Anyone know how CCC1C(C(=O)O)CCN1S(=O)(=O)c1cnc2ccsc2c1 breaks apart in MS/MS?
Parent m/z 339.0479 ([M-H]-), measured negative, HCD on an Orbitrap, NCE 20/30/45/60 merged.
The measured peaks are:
339.0479:83 295.0577:999 212.9796:98 197.9690:318 177.9972:29 149.0180:79 134.0072:561 96.0815:41 64.9701:37 63.9623:30
